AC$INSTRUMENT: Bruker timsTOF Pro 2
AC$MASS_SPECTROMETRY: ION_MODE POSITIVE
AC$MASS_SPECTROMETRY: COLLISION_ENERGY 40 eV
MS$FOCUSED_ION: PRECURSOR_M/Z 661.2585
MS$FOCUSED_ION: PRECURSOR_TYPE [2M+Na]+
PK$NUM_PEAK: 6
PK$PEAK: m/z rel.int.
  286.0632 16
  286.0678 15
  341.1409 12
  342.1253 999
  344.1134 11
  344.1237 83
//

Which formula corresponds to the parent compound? C16H21N3O2S.
